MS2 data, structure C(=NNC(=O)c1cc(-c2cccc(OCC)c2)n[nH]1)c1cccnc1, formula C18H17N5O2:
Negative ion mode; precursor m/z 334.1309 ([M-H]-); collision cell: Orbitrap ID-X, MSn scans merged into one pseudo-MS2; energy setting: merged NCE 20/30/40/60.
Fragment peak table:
High [>30%] | 41.9982 [CNO-]	130.0536 [C8H6N2-]	158.0483	187.0873 [C11H11N2O-]	230.0928 [C12H12N3O2-]	334.1299 [C18H16N5O2-]
Mid [5-30%] | 65.0141 [C3HN2-]	214.0739 [C10H8N5O-]	277.0854	306.1242
Low [<5%] | 40.0190	118.0297
